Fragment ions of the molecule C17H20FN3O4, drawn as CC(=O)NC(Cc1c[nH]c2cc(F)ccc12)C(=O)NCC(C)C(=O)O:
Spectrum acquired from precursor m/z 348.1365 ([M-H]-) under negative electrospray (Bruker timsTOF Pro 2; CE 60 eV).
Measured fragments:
73.0396=100, 85.0293=4 = C4H5O2-, 97.0397=19 = C4H5N2O-, 98.0240=7 = C4H4NO2-, 102.0555=42 = C4H8NO2-, 114.0349=3 = C8H4N-, 115.0505=29 = C4H7N2O2-, 134.0403=41 = C8H5FN-, 147.0483=2, 148.0572=14 = C9H7FN-, 158.0413=2 = C10H5FN-, 160.0566=88 = C10H7FN-, 161.0509=6, 175.0677=5 = C10H8FN2-, 185.0513=18 = C11H6FN2-, 203.0603=8
